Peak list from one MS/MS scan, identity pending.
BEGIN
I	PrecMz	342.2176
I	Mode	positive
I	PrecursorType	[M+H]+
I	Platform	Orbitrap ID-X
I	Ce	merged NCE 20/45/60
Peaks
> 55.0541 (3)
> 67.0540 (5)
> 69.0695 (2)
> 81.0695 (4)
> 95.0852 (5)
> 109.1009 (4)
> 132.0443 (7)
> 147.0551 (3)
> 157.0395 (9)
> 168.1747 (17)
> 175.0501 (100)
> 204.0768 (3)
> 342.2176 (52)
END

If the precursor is [M+H]+, then M = 342.2176 - 1.0073 = 341.2103 Da.
A 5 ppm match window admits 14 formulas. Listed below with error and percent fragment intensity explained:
C20H27N3O2 0.0 ppm, 100%
C11H29FN7O2P -0.3 ppm, 26%
C12H29ClFN7O -0.9 ppm, 78%
C13H27N9S -2.0 ppm, 24%
C13H24FN9O +4.5 ppm, 30%
Most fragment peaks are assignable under C20H27N3O2, so it is kept (0.0 ppm, RDBE 9).
Peak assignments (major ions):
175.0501 C9H7N2O2+, loss of C11H21N
168.1747 C11H22N+, loss of C9H6N2O2
157.0395 C9H5N2O+, loss of C11H23NO
132.0443 C8H6NO+, loss of C12H22N2O
95.0852 C7H11+, loss of C13H17N3O2
These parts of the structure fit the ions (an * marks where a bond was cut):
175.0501 *C(=O)Nc1cccc2c1CNC2=O
168.1747 *N1CCCC2(CCCCC2)CC1
132.0443 *c1cccc2c1CNC2=O
Annotation: O=C1NCc2c(NC(=O)N3CCCC4(CCCCC4)CC3)cccc21, C20H27N3O2
